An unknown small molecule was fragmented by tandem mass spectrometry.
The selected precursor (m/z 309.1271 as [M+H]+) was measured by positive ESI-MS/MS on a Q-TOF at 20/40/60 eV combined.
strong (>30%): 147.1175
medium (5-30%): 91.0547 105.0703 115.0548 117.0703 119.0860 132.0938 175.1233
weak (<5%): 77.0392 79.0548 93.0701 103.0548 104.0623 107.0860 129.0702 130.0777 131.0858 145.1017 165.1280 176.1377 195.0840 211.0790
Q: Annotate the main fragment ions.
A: 211.0790 C11H15O2S+, 147.1175 C11H15+, 132.0938 C10H12+, 91.0547 C7H7+, 77.0392 C6H5+
Q: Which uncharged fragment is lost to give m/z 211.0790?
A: C4H6N2O
Q: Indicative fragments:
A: 77.0392 = phenyl
Q: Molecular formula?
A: C15H20N2O3S
Q: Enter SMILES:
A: Cc1ccc(C(C)(C)C)cc1S(=O)(=O)Nc1cnoc1C
Q: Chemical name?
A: 5-tert-butyl-2-methyl-N-(5-methyl-1,2-oxazol-4-yl)benzene-1-sulfonamide
